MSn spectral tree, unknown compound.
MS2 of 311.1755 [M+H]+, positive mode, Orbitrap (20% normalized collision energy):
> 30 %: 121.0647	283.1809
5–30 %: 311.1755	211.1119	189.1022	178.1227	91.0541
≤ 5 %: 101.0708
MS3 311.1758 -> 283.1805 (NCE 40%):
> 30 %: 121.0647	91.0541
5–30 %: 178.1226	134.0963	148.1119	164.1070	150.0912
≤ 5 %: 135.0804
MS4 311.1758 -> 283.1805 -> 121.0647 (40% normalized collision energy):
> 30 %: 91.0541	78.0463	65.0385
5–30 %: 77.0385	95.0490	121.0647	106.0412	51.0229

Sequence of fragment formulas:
C19H23N2O2+ -(CO)-> C18H23N2O+ -(C10H14N2)-> C8H9O+
1. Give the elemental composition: C19H22N2O2
2. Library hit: 1-Benzyl-4-[(3-methoxyphenyl)methyl]piperazin-2-one
3. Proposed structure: COc1cccc(CN2CCN(Cc3ccccc3)C(=O)C2)c1
